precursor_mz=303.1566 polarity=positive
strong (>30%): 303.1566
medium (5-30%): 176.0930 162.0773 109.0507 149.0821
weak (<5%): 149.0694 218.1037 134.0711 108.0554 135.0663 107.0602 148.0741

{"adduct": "[M+H]+", "candidate_formulas": "C14H18N6O2 (+0.7 ppm), C11H22ClF3N4 (+2.7 ppm), C9H18F4N6O (+5.0 ppm); 14 CHNOPSFCl formulas within 5 ppm", "formula": "C14H18N6O2", "fragments": "218.1037 C10H12N5O+; 176.0930 C8H10N5+; 162.0773 C7H8N5+; 149.0694 C6H7N5+", "groups": "amide; morpholine; pyrimidine", "smiles": "n1c(C)cc(N2CCOC(C(=O)NC3CC3)C2)n2ncnc12", "instrument": "Orbitrap ID-X", "collision_energy": "NCE 20/60 merged"}
